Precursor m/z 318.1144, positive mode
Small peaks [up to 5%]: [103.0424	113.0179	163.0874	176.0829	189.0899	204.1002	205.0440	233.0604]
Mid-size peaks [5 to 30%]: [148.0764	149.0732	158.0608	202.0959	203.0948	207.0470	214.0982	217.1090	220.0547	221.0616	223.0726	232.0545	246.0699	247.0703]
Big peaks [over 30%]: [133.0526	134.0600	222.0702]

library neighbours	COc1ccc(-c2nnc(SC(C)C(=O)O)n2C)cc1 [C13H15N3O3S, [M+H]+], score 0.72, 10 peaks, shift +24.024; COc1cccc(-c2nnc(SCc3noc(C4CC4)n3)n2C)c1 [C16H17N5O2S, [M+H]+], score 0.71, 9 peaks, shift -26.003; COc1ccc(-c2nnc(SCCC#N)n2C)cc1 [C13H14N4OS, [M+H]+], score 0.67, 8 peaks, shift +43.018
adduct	[M+H]+
neutral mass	317.1059
formula	C13H15N7OS
fragments	232.0545 C11H10N3OS+; 222.0702 C10H12N3OS+; 220.0547 C10H10N3OS+; 176.0829 C9H10N3O+; 113.0179 C4H5N2S+
smiles	c1cc(-c2nnc(SCc3nnn(C)n3)n2C)ccc1OC
name	5-({[5-(4-methoxyphenyl)-4-methyl-4H-1,2,4-triazol-3-yl]sulfanyl}methyl)-2-methyl-2H-1,2,3,4-tetrazole
instrument	Bruker timsTOF Pro 2
collision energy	40 eV
